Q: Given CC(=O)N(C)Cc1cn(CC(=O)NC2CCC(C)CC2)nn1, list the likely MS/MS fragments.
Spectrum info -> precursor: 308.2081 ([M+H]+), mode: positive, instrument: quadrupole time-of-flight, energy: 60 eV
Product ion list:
Peak m/z   Rel. Int.
---------------------
66.0347    19
67.0549    8
69.0453    5
69.0713    14
74.0609    11
77.0387    9
80.0512    10
81.0451    7
81.0712    7
82.0532    13
83.0604    21
91.0551    14
93.0704    8
94.0290    32
95.0856    69
97.0762    100
97.1019    97
110.0611   6
111.0555   19
